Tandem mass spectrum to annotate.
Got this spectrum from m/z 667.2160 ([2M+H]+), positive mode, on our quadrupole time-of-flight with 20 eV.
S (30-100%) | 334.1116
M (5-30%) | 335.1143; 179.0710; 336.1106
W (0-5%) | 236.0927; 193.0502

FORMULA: C17H19NO4S
SMILES: COc1cc(C(=O)N(C)Cc2sccc2C)cc2c1OCCO2
